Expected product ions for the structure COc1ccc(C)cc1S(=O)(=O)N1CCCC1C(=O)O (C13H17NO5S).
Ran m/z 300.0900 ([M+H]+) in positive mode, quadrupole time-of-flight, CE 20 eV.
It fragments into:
70.0654;5.5 (C4H8N+)
93.0699;5.5 (C7H9+)
137.0601;4.9
185.0272;55.5 (C8H9O3S+)
187.0245;3.6
254.0852;100.0 (C12H16NO3S+)
300.0892;3.5 (C13H18NO5S+)
